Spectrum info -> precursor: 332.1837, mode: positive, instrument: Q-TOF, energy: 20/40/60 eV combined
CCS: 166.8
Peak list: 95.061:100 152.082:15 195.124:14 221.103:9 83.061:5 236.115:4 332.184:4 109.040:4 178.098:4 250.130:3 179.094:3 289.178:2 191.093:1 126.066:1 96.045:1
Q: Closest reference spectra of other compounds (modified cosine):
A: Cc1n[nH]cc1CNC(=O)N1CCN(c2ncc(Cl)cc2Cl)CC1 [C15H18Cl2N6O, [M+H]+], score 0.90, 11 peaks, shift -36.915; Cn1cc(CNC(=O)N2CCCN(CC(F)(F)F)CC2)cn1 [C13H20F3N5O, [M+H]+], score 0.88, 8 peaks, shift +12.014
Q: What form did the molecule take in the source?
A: [M+H]+
Q: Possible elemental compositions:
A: C9H27Cl2N9 (-0.7 ppm), C15H21N7O2 (+2.3 ppm), C14H26ClN5O2 (-3.3 ppm), C15H23F6N (+8.9 ppm); 33 CHNOPSFCl formulas within 10 ppm
Q: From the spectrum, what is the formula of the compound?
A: C15H21N7O2
Q: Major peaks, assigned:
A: 195.124 C9H15N4O+, 152.082 C7H10N3O+, 95.061 C5H7N2+
Q: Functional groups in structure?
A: methoxy; urea; piperazine; pyrazole; pyrimidine
Q: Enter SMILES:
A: COc1ccnc(N2CCN(C(=O)NCc3cnn(C)c3)CC2)n1
